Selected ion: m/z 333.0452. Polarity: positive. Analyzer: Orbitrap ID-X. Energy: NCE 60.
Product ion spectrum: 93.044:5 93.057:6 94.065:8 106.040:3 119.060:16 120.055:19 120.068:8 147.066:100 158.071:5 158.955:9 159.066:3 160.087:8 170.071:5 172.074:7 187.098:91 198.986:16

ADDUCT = [M+H]+
FORMULA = C13H13BrN6
NAME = 4-bromo-1-[(1-{pyrazolo[1,5-a]pyrazin-4-yl}azetidin-3-yl)methyl]-1H-pyrazole
SMILES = Brc1cnn(CC2CN(c3nccn4nccc34)C2)c1
